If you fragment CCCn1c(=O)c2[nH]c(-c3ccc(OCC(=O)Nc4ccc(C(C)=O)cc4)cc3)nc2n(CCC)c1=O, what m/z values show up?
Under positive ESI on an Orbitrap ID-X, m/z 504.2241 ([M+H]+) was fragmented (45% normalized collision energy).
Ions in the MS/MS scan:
377.1248[1.00]; 125.0705[0.92]; 106.0647[0.38]; 244.0592[0.36]; 97.0756[0.34]; 419.1719[0.34]; 202.0608[0.26]; 201.0530[0.22]
